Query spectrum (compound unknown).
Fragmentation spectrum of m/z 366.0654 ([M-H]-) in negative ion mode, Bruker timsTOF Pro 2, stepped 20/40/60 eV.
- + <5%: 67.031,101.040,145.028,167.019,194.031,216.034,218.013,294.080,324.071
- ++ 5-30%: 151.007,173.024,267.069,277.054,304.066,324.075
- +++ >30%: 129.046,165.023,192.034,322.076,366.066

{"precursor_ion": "C19H13ClN3O3-", "fragments": "322.076 C18H13ClN3O-, 304.066 C18H11ClN3-, 192.034 C9H7ClN3-", "formula": "C19H14ClN3O3", "smiles": "O=C1OC(C(=O)Nc2cc(Cl)ccc2-n2cccn2)Cc2ccccc21"}
